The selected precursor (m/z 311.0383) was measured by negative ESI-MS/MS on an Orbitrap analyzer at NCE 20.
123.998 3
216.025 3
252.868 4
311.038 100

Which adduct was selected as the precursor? [M-H]-
Neutral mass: 312.0456
Composition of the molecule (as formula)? C17H12O4S
Report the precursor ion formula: C17H11O4S-
Top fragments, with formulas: 216.025 C12H8O2S-; 123.998 C6H4OS-
Calc. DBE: 12
Write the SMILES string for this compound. O=C(Oc1ccc(Sc2ccc(O)cc2)cc1)c1ccco1
